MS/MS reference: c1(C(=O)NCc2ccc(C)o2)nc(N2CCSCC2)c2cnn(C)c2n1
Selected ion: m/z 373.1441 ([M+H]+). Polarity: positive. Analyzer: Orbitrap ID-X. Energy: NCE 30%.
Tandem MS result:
m=279.1024 h=356, m=252.0912 h=77, m=95.0487 h=999
